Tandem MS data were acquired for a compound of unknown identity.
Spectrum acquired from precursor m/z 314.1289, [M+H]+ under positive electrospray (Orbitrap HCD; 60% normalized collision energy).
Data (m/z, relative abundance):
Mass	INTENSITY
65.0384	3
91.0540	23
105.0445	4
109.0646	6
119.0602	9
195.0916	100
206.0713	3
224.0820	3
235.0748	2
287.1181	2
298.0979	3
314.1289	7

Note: [M+H]+ assumed; M = 314.1289 - 1.0073 = 313.1216 Da.
How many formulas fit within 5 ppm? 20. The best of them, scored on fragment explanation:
C20H15N3O +0.4 ppm, 100%
C12H17ClFN7 -0.6 ppm, 96%
C10H13F2N9O +1.6 ppm, 99%
C17H16FN3O2 -3.3 ppm, 99%
Fragment-based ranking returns C20H15N3O; error = +0.4 ppm, RDBE = 15.
So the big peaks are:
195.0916 C13H11N2+, loss of C7H5NO
119.0602 C7H7N2+, loss of C13H9NO
91.0540 C7H7+, loss of C13H9N3O
Fragment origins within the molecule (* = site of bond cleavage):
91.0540 *c1ccc(C)cc1
The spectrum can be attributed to 3-(4-methylphenyl)-2-(3-pyridinyl)-4(3H)-quinazolinone, C20H15N3O, Cc1ccc(-n2c(-c3cccnc3)nc3ccccc3c2=O)cc1.
